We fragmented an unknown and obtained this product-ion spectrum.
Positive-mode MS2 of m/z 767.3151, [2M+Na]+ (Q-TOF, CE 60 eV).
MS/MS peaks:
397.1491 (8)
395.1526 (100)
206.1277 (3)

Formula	C19H24N4O2S
Smiles	O=C(c1cccn1Cc1cccs1)N1CCCC(N2CCNCC2=O)C1
Name	1-(1-{1-[(thiophen-2-yl)methyl]-1H-pyrrole-2-carbonyl}piperidin-3-yl)piperazin-2-one
